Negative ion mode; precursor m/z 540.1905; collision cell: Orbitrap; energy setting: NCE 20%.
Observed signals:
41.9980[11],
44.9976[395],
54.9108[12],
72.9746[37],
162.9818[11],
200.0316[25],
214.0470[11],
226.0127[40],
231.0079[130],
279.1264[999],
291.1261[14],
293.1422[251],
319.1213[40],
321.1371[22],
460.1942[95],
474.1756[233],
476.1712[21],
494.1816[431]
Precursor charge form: [M+HCOO]-
Suggest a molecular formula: C23H28F3N5O2S
Predicted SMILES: CCCNC(=O)C1CCCN(c2ccc(SCC(=O)NCc3ccc(C(F)(F)F)cc3)nn2)C1
